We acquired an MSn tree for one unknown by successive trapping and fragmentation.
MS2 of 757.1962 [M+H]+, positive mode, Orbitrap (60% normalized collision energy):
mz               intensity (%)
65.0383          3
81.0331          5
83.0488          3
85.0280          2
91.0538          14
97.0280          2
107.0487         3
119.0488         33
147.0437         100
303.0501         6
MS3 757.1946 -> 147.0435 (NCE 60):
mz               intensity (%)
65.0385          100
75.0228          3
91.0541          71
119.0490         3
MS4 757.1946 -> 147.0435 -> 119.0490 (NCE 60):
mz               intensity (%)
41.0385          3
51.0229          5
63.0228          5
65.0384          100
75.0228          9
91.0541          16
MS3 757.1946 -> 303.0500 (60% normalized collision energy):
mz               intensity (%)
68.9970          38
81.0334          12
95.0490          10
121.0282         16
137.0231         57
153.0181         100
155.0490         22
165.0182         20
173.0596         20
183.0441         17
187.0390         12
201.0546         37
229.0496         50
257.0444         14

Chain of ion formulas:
C36H37O18+ -(C27H30O16)-> C9H7O2+ -(CO)-> C8H7O+
C36H37O18+ -(C21H26O11)-> C15H11O7+
Q: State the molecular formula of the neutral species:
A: C36H36O18
Q: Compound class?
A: Phenylpropanoids and polyketides > Flavonoids
Q: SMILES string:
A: C1(O)C(OC2C(Oc3c(-c4ccc(O)c(O)c4)oc4cc(O)cc(O)c4c3=O)OC(C)C(O)C2O)OC(COC(=O)C=Cc2ccc(O)cc2)C(O)C1O
Q: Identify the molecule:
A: Quercetin 3-O-[2''-O-(6'''-O-p-coumaroyl)-b-D-glucopyranosyl]-a-L-rhamnopyranoside
Q: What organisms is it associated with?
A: Ginkgo biloba
